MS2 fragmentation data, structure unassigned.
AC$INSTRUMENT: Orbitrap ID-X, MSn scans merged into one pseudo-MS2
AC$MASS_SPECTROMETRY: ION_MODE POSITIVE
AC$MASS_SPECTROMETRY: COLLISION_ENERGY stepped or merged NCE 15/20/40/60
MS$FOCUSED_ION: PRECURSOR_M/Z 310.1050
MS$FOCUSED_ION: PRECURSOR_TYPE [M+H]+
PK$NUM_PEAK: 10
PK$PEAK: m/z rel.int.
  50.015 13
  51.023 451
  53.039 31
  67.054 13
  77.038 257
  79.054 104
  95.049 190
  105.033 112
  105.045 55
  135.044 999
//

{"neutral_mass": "309.0977", "precursor_ion": "C16H15F3NO2+", "fragments": "135.044 C8H7O2+; 105.033 C7H5O+; 95.049 C6H7O+; 79.054 C6H7+; 77.038 C6H5+", "diagnostic_ions": "135.044 = methylenedioxybenzyl or methoxybenzoyl; 77.038 = phenyl", "formula": "C16H14F3NO2", "rdbe": "9", "groups": "secondary amine; benzene ring; trifluoromethyl", "smiles": "FC(F)(F)c1ccccc1CNCc1ccc2c(c1)OCO2"}
